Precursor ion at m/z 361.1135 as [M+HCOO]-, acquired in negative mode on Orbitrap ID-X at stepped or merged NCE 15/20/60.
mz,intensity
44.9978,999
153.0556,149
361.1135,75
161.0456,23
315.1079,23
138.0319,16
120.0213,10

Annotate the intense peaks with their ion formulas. 153.0556 C8H9O3-; 44.9978 CHO2-. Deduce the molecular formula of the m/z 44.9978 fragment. CHO2-. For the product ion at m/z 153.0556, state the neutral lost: C7H12O7. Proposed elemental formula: C14H20O8. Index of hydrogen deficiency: 5. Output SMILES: COc1cc(CO)ccc1OC1OC(CO)C(O)C(O)C1O. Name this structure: vanilloloside.
